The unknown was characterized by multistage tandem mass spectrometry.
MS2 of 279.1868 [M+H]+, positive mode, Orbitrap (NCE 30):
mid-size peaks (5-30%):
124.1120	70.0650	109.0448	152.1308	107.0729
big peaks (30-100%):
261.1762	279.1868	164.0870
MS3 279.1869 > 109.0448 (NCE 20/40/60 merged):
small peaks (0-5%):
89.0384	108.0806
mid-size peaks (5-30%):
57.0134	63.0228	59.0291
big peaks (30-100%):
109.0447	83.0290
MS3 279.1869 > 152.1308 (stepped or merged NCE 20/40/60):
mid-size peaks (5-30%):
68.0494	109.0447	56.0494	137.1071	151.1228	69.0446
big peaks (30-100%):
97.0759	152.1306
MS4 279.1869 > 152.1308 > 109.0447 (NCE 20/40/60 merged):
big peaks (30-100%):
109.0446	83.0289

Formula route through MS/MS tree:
C16H24FN2O+ -(C9H18N2O)-> C7H6F+
C16H24FN2O+ -(C7H8FO)-> C9H16N2+
{"formula": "C16H23FN2O", "smiles": "OC(CN1CCN(Cc2ccccc2F)CC1)C1CC1"}
